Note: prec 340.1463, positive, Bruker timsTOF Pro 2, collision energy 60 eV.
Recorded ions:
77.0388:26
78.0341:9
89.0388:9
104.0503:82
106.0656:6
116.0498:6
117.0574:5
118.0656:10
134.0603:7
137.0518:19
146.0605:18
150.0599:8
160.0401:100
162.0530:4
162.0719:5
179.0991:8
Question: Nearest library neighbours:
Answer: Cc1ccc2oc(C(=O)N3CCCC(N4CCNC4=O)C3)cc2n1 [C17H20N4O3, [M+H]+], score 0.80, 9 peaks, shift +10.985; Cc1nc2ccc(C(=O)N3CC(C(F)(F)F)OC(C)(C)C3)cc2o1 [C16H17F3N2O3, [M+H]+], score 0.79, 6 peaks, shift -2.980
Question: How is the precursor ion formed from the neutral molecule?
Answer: [M+H]+
Question: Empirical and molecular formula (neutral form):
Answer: C19H18FN3O2
Question: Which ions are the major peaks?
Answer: 179.0991 C10H12FN2+; 160.0401 C9H6NO2+; 150.0599 C8H7FN2+; 137.0518 C7H6FN2+; 134.0603 C8H8NO+; 118.0656 C8H8N+; 106.0656 C7H8N+; 77.0388 C6H5+
Question: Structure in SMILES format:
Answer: Cc1ccc2oc(C(=O)Nc3c(F)cccc3N3CCCC3)cc2n1
